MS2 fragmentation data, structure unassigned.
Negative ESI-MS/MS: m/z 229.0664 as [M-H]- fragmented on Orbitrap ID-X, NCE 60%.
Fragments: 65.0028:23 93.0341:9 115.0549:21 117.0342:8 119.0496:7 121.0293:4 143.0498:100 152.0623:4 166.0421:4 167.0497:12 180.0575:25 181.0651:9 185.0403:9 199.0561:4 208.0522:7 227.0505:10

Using [M-H]-, the arithmetic 229.0664 + 1.0073 gives 230.0737 Da for M.
At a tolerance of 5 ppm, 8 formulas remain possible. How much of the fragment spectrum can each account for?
C17H10O +2.2 ppm, 91%
C14H11FO2 -2.7 ppm, 100%
C5H13F2N4O2P -3.2 ppm, 91%
C14H11FO2 explains the most fragment signal, so it is taken as the formula (-2.7 ppm, 9 rings plus double bonds).
Main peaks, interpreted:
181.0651 C13H9O-, loss of CHFO
119.0496 C8H7O-, loss of C6H3FO
117.0342 C8H5O-, loss of C6H5FO
93.0341 C6H5O-, loss of C8H5FO
Note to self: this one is Oc1ccc(C=Cc2cc(O)cc(F)c2)cc1, C14H11FO2.
